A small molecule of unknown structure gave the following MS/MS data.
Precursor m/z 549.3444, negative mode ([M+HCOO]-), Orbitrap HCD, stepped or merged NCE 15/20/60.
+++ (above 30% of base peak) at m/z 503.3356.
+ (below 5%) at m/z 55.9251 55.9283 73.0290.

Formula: C30H48O6
Class: Prenol lipids / Triterpenoids
Groups: carboxylic acid, alcohol
Smiles: CC12CCC3(C(=O)O)CCC(C)(C)CC3C1=CCC1C3(C)CC(O)C(O)C(C)(CO)C3C(O)CC12C
Name: Terminolic acid
Reported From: Centella asiatica, Siphoneugena densiflora, Terminalia macroptera and others
